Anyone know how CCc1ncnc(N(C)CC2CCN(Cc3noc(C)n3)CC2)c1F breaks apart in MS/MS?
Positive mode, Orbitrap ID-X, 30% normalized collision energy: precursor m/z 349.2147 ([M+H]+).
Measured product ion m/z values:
STRONG [over 30%] at m/z 194.128 [C10H16N3O+].
MEDIUM [5 to 30%] at m/z 110.096 [C7H12N+], 265.182 [C14H22FN4+].
